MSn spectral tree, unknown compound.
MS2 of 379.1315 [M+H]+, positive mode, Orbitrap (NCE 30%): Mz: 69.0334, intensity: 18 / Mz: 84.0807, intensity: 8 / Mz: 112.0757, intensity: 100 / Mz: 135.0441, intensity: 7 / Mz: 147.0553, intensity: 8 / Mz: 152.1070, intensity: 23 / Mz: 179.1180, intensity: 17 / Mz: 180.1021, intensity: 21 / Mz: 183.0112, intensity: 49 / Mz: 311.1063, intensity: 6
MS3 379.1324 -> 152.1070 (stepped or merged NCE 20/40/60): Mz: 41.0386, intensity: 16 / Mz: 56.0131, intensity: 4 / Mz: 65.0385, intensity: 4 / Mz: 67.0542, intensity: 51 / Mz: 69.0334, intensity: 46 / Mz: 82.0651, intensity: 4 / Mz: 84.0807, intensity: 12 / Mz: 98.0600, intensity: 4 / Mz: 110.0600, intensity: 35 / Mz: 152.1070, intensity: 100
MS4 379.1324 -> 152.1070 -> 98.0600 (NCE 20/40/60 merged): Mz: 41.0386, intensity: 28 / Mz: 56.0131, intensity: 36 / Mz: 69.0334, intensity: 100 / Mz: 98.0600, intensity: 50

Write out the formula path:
C18H23N2O5S+ -(C9H9NO4S)-> C9H14NO+ -(C4H6)-> C5H8NO+
{"formula": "C18H22N2O5S", "smiles": "c1(S(=O)(=O)NC(=O)C2CCN(C(=O)C3CC3)CC2)ccc2c(c1)CCO2"}
